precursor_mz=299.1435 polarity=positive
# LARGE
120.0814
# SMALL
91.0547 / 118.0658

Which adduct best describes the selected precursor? [M+H]+
What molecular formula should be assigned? C14H22N2O3S
Fragment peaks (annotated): 120.0814 C8H10N+; 91.0547 C7H7+
Structure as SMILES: CCN(CC)C(=O)CN(c1ccccc1C)S(C)(=O)=O
Instrument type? Bruker timsTOF Pro 2
Collision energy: 40 eV
Collision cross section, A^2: 162.3
